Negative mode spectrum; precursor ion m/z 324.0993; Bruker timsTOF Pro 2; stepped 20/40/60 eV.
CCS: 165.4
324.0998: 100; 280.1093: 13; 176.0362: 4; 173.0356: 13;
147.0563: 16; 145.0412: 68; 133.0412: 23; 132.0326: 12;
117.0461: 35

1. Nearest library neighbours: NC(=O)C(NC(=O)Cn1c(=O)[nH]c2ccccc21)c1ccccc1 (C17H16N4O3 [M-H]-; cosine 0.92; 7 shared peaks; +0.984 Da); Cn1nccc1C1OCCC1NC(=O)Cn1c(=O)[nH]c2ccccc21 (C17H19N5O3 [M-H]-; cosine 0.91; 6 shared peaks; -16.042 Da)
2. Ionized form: [M-H]-
3. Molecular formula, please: C17H15N3O4
4. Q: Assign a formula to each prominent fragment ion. 280.1093 C16H14N3O2-; 176.0362 C9H6NO3-; 173.0356 C9H5N2O2-; 147.0563 C8H7N2O-; 145.0412 C8H5N2O-; 133.0412 C7H5N2O-; 132.0326 C7H4N2O-; 117.0461 C7H5N2-
5. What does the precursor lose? CO2 (carbon dioxide) to 280.1093
6. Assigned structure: O=C(Cn1c(=O)[nH]c2ccccc21)NCc1ccc(C(=O)O)cc1
